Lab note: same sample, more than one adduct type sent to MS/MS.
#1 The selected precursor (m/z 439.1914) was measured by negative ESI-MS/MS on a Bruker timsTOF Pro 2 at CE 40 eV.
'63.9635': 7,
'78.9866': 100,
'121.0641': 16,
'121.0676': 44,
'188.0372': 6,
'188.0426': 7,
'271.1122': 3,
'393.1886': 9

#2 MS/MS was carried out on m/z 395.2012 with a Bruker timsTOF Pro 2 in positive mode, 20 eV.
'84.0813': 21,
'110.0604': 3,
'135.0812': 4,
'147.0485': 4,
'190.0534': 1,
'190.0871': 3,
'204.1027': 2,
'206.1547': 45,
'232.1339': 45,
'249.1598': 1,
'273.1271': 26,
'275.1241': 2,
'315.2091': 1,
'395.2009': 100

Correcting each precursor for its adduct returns 394.1932 from 439.1914 as [M+HCOO]-, 394.1939 from 395.2012 as [M+H]+.
1. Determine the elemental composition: C20H30N2O4S
2. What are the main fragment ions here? from the [M+H]+ precursor, 232.1339 C14H18NO2+; 206.1547 C13H20NO+; 147.0485 C6H11O2S+; 135.0812 C9H11O+; 84.0813 C5H10N+
3. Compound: 4-(3,4-dimethylphenoxy)-N-{[1-(methanesulfonylmethyl)cyclopropyl]methyl}piperidine-1-carboxamide
4. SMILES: Cc1ccc(OC2CCN(C(=O)NCC3(CS(C)(=O)=O)CC3)CC2)cc1C
